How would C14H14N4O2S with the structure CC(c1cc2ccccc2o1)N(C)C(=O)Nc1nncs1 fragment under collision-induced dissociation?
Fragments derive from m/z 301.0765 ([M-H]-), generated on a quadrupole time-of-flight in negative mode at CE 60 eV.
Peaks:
106.042: 0.210; 117.035: 0.454; 119.049: 0.105; 133.066: 0.510; 144.046: 1.000; 147.081: 0.143;
172.077: 0.288; 174.092: 0.220
Ion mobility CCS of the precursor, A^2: 176.6
